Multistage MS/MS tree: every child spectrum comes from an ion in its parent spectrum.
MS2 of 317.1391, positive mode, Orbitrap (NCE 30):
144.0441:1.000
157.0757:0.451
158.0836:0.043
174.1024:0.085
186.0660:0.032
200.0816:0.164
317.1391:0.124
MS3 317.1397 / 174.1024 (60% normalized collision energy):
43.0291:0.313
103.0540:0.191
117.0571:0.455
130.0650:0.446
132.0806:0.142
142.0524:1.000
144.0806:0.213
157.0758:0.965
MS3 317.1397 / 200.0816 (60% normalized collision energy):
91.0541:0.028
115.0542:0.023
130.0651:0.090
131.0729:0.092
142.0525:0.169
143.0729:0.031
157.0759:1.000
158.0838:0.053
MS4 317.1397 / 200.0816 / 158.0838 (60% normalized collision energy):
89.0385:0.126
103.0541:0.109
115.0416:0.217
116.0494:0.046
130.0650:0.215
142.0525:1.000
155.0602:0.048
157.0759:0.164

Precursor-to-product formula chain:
C19H17N4O+, minus C9H5NO gives C10H12N3+
C19H17N4O+, minus C8H7N gives C11H10N3O+, minus CNO gives C10H10N2+
Question: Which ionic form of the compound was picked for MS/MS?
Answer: [M+H]+
Question: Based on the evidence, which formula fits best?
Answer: C19H16N4O
Question: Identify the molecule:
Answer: 1h-indole-7-carboxylic acid,[(1-methyl-1h-indol-3-yl)methylene]hydrazide
Question: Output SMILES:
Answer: c1cccc2c(C=NNC(=O)c3cccc4cc[nH]c34)cn(C)c12
